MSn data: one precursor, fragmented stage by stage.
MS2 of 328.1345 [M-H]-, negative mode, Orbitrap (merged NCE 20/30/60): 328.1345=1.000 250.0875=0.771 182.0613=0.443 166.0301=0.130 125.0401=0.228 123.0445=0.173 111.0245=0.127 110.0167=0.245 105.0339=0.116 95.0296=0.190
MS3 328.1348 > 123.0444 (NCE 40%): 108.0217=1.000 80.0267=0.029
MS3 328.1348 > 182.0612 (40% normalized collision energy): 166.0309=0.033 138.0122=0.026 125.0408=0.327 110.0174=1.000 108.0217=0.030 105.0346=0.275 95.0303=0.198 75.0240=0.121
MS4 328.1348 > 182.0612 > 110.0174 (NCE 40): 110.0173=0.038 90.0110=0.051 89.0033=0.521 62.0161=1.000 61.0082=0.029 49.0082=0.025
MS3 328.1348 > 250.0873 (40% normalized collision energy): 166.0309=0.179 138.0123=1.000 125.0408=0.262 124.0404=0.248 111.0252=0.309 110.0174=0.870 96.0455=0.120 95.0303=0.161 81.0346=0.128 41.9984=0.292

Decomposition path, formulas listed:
C19H19FNO3- -(C3H7FO)-> C16H12NO2-
Q: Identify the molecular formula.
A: C19H20FNO3
Q: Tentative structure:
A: c1cc(OC)c(F)cc1C(=O)NCC(O)(c1ccccc1)C1CC1
Q: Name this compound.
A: N-(2-cyclopropyl-2-hydroxy-2-phenylethyl)-3-fluoro-4-methoxybenzamide
